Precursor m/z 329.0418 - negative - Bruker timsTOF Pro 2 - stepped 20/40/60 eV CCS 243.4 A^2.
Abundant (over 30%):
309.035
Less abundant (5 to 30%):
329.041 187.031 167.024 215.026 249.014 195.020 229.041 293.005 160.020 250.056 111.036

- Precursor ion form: [M-H]-
- How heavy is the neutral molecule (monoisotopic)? 330.0486
- Predicted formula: C13H12F2N2O4S
- What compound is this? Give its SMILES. COc1cc(F)c(S(=O)(=O)Nc2ccc(F)cn2)cc1OC
- Which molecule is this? 2-fluoro-N-(5-fluoropyridin-2-yl)-4,5-dimethoxybenzene-1-sulfonamide
